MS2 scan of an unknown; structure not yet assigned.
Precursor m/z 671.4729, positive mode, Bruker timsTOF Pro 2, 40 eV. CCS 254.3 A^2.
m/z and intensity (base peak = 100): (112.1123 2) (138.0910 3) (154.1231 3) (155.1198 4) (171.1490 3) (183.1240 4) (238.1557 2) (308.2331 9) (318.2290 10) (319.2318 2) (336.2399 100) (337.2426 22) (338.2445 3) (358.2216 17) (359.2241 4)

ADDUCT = [2M+H]+
NEUTRAL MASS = 335.2321
PRECURSOR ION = C34H59N10O4+
FRAGMENTS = 336.2399 C17H30N5O2+, 318.2290 C17H28N5O+, 183.1240 C8H15N4O+, 155.1198 C8H15N2O+, 154.1231 C9H16NO+, 138.0910 C8H12NO+
FORMULA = C17H29N5O2
RDBE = 6
GROUPS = amide; lactam
NAME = N-[(2S,3R)-2-tert-butyl-6-oxopiperidin-3-yl]-1-(3-methylbutyl)-1H-1,2,3-triazole-4-carboxamide
SMILES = CC(C)CCn1cc(C(=O)NC2CCC(=O)NC2C(C)(C)C)nn1
